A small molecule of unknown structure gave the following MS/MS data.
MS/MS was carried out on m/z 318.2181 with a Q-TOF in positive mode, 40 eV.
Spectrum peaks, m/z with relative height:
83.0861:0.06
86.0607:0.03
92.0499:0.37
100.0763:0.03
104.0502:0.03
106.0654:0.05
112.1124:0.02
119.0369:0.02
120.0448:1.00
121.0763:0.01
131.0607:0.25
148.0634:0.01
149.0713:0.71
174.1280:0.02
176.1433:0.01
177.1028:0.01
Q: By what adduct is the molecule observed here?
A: [M+H]+
Q: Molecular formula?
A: C18H27N3O2
Q: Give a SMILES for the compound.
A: CC(C)(CNC(=O)c1ccc(CN2CCOCC2)cn1)C1CC1
